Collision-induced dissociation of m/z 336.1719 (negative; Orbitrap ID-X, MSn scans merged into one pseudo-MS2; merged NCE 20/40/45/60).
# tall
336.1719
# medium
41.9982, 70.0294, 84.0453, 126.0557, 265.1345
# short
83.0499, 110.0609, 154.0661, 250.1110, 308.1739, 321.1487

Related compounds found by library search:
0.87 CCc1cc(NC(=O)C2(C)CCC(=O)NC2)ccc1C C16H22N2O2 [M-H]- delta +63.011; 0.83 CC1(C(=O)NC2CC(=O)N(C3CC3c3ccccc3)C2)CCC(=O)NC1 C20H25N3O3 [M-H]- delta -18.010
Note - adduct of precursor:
[M-H]-
Formula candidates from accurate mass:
C11H25FN7O2P (+0.1 ppm), C20H23N3O2 (+0.4 ppm), C13H23N9S (-1.6 ppm), C15H24ClN7 (+3.0 ppm), C19H28ClNO2 (-5.0 ppm); 16 CHNOPSFCl formulas within 5 ppm
Write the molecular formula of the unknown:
C20H23N3O2
Which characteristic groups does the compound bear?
amide, lactam, benzene ring, pyridine
Connectivity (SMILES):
CC(NC(=O)C1(C)CCC(=O)NC1)c1ccc(-c2cccnc2)cc1
